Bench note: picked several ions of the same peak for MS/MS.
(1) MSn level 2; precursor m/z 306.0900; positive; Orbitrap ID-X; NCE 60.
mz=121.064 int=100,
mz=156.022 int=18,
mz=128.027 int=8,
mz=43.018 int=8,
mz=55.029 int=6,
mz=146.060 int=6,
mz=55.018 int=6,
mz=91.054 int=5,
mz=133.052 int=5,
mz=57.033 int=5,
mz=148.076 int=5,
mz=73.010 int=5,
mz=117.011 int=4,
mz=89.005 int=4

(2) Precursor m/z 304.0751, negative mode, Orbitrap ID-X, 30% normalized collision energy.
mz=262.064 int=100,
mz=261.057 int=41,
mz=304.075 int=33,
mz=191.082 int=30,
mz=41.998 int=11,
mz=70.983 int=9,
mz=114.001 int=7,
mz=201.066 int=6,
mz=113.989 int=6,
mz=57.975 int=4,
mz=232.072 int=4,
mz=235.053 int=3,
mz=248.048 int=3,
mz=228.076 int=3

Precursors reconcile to 305.0827 from 306.0900 as [M+H]+; 305.0824 from 304.0751 as [M-H]-.
Q: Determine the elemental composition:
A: C14H15N3O3S
Q: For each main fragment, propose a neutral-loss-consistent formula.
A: from the [M+H]+ precursor, 156.022 C5H6N3OS+; 128.027 C4H6N3S+; 121.064 C8H9O+; 55.018 C3H3O+; 43.018 C2H3O+
Q: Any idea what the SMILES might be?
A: COc1ccc(Cc2n[nH]c(SCC(C)=O)nc2=O)cc1
